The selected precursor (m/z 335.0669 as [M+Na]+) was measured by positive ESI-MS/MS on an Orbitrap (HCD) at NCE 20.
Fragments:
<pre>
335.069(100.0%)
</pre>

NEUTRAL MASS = 312.0778
FORMULA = C16H13ClN4O
